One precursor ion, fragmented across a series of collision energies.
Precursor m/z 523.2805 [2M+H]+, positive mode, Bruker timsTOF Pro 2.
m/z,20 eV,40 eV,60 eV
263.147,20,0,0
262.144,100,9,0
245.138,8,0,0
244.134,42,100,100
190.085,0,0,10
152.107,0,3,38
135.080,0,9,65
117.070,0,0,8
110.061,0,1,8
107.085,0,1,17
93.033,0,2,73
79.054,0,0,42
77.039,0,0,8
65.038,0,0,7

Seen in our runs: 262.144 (C15H20NO3+) tops the low-energy scan, 244.134 (C15H18NO2+) tops the high-energy scan.
fragments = 262.144 C15H20NO3+, 244.134 C15H18NO2+, 152.107 C9H14NO+, 135.080 C9H11O+, 107.085 C8H11+, 93.033 C6H5O+, 79.054 C6H7+
formula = C15H19NO3
name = (1RS,3SR,4SR)-3-[(1R,2S,3R,4R,5S)-tricyclo[3.2.1.0,2,4]octane-3-amido]bicyclo[2.1.0]pentane-1-carboxylic acid
smiles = O=C(NC1CC2(C(=O)O)CC12)C1C2C3CCC(C3)C12
